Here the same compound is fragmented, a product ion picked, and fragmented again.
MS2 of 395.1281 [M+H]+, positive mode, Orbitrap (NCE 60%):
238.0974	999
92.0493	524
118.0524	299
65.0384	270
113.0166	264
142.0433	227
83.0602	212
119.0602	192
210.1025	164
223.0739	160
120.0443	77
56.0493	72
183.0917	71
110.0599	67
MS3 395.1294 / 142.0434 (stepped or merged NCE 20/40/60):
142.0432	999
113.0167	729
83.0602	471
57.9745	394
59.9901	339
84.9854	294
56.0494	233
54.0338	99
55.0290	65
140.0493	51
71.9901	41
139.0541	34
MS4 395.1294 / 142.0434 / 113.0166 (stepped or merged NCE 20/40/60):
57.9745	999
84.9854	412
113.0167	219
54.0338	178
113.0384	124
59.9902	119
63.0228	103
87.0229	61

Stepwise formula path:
C19H19N6O2S+, minus C14H11N3O2 gives C5H8N3S+, minus CH3N gives C4H5N2S+
Chemical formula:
C19H18N6O2S
Identify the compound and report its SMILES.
c1(CC)nnc(NC(=O)COc2ccc(C)cc2-n2nc3ccccc3n2)s1
Title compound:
2-[2-(2H-1,2,3-benzotriazol-2-yl)-4-methylphenoxy]-N-(5-ethyl-1,3,4-thiadiazol-2-yl)acetamide
